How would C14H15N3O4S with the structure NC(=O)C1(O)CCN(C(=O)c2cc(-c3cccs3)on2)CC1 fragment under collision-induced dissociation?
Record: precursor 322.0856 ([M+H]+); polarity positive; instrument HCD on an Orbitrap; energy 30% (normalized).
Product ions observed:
83.0490:13 C5H7O+; 96.0443:8 C5H6NO+; 98.0600:34 C5H8NO+; 109.0760:14 C6H9N2+; 110.0600:13 C6H8NO+; 110.9899:12; 124.0393:6 C6H6NO2+; 126.0549:6 C6H8NO2+; 142.0498:42 C6H8NO3+; 143.0814:7 C6H11N2O2+; 179.0274:6 C8H7N2OS+; 195.0222:100 C8H7N2O2S+; 196.0062:13; 207.0224:8 C9H7N2O2S+; 275.0485:13 C13H11N2O3S+; 277.0641:22 C13H13N2O3S+
